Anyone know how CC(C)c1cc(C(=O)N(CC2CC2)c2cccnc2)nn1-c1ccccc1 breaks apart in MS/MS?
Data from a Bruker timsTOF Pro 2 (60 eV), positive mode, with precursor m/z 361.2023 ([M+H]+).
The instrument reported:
77.0389 [22] C6H5+
96.0444 [17] C5H6NO+
104.0494 [18] C7H6N+
116.0497 [43] C8H6N+
118.0653 [28] C8H8N+
121.0399 [86] C6H5N2O+
143.0605 [46] C9H7N2+
145.0761 [56] C9H9N2+
155.0606 [21] C10H7N2+
169.0760 [18] C11H9N2+
171.0917 [12] C11H11N2+
196.0876 [16] C12H10N3+
197.0715 [13] C12H9N2O+
212.1184 [20] C13H14N3+
213.1025 [100] C13H13N2O+
CCS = 195.9
